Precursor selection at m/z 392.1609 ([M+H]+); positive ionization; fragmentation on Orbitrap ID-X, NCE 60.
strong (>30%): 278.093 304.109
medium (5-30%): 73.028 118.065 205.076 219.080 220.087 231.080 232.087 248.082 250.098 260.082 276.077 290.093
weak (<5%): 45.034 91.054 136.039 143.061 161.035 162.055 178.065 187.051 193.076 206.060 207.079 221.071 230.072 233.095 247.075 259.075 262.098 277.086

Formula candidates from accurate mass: C22H21N3O4 (+1.1 ppm), C15H31Cl2NO6 (+2.0 ppm), C12H22FN9O3S (-3.6 ppm); 55 CHNOPSFCl formulas within 5 ppm. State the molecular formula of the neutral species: C22H21N3O4. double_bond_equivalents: 14. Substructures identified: aniline nitrogen, benzene ring, pyrimidine, alkyne. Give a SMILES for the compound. C#Cc1cccc(Nc2ncnc3cc4c(cc23)OCCOCCOCCO4)c1. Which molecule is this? Icotinib.
